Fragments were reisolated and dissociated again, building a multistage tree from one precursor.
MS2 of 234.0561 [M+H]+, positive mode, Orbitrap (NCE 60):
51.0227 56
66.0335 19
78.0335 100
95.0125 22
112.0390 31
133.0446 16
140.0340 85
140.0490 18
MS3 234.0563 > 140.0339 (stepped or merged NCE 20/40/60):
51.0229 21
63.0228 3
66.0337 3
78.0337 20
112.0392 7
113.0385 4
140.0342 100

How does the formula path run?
C12H9FNO3+ -(C6H3F)-> C6H6NO3+
Which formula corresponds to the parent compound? C12H8FNO3. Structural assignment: O=C(O)c1ccc(Oc2ccccc2F)nc1. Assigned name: 6-(2-fluorophenoxy)pyridine-3-carboxylic acid.
